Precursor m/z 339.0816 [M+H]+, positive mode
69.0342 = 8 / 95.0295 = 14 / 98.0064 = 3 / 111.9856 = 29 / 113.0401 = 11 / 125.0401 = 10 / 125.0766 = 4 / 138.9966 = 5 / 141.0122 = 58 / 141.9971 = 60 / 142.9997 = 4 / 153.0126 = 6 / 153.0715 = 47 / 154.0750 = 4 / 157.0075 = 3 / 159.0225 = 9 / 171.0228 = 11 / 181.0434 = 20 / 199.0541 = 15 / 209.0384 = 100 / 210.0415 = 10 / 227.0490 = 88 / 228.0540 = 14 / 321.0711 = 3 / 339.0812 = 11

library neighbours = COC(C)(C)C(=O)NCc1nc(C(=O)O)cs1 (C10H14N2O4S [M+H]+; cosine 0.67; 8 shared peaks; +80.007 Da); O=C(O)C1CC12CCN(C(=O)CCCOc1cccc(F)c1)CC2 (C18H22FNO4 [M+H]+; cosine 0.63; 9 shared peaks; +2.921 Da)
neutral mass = 338.0737
formula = C15H15FN2O4S
precursor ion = C15H16FN2O4S+
fragments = 227.0490 C9H11N2O3S+; 209.0384 C9H9N2O2S+; 153.0715 C9H10FO+; 141.0122 C5H5N2OS+; 111.9856 C4H2NOS+
smiles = CC(C)(Oc1ccc(F)cc1)C(=O)NCc1nc(C(=O)O)cs1
instrument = Bruker timsTOF Pro 2
collision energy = 20/40/60 eV combined
ccs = 179.6
